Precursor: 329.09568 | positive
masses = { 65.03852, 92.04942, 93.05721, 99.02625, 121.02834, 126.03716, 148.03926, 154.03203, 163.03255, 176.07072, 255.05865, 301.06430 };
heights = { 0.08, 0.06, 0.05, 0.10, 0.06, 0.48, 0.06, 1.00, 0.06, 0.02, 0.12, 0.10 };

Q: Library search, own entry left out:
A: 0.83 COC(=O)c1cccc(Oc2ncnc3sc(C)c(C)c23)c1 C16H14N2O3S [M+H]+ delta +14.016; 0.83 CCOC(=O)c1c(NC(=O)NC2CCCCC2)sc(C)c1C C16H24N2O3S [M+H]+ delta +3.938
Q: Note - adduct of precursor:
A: [M+H]+
Q: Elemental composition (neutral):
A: C17H16N2O3S
Q: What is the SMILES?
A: CCOC(=O)c1cccc(Oc2ncnc3sc(C)c(C)c23)c1
Q: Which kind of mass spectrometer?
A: Orbitrap ID-X
Q: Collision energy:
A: 60% (normalized)
